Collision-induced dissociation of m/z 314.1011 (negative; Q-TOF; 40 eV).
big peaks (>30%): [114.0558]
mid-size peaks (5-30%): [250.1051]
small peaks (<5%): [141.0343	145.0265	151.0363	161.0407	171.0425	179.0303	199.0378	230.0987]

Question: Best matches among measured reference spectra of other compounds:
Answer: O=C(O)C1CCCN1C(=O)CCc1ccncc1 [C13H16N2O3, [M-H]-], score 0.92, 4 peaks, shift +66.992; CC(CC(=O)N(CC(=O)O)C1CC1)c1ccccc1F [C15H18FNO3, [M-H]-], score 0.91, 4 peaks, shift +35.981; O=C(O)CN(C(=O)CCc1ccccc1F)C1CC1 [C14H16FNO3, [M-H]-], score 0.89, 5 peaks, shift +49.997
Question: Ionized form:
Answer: [M-H]-
Question: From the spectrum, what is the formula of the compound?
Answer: C15H16F3NO3
Question: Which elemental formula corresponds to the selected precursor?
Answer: C15H15F3NO3-
Question: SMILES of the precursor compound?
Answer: O=C(O)C1CCCN1C(=O)CCc1ccc(C(F)(F)F)cc1
